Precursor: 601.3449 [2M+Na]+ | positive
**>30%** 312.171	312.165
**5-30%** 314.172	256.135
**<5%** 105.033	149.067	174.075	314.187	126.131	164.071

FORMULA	C16H23N3O2
PRECURSOR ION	C32H46N6NaO4+
SMILES	CCc1ccc(NC(=O)CN2CCCCC2C(N)=O)cc1
INSTRUMENT	Bruker timsTOF Pro 2
COLLISION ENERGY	60 eV
CCS	246.5
